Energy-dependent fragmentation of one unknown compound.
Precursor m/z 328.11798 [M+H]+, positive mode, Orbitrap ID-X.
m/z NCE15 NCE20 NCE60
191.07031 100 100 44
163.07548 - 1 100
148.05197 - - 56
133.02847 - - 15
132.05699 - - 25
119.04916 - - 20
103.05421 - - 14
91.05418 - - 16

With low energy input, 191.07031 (C11H11O3+) is the prominent product ion; with high energy input, 163.07548 (C10H11O2+) is.
1. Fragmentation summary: 191.07031 C11H11O3+, 163.07548 C10H11O2+, 148.05197 C9H8O2+, 133.02847 C8H5O2+, 132.05699 C9H8O+, 119.04916 C8H7O+, 103.05421 C8H7+, 91.05418 C7H7+
2. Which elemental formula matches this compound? C18H17NO5
3. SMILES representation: COc1ccc(C=CC(=O)Nc2ccccc2C(=O)O)cc1OC
4. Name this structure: tranilast
